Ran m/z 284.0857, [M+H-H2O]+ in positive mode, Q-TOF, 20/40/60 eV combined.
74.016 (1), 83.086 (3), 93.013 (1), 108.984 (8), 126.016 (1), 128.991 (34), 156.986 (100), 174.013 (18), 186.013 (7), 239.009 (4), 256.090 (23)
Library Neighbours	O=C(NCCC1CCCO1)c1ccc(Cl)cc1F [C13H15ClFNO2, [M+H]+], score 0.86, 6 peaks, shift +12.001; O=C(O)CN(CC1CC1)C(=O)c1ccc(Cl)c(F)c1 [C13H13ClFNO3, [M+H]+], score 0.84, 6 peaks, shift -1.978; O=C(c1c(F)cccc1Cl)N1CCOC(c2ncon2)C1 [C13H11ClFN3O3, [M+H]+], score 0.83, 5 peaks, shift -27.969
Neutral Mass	301.0881
Candidate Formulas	C14H17ClFNO3 (+3.0 ppm), C8H18ClFN5O2P (+6.4 ppm), C7H11F4N7O2 (-6.8 ppm), C8H15F3N5O2P (-8.5 ppm); 45 CHNOPSFCl formulas within 10 ppm
Formula	C14H17ClFNO3
Fragments	256.090 C13H16ClFNO+; 156.986 C7H3ClFO+; 128.991 C6H3ClF+
Groups	carboxylic acid, amide, benzene ring, aryl fluoride, aryl chloride
Smiles	CCC(CC)(CNC(=O)c1cc(Cl)ccc1F)C(=O)O
